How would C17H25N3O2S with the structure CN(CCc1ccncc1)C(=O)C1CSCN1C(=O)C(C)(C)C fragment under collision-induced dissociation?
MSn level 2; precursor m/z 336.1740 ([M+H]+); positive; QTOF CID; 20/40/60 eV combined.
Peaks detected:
77.0393 3 C6H5+
85.0655 3 C5H9O+
106.0654 100 C7H8N+
172.0795 12 C8H14NOS+
200.0747 43 C9H14NO2S+
336.1745 8 C17H26N3O2S+
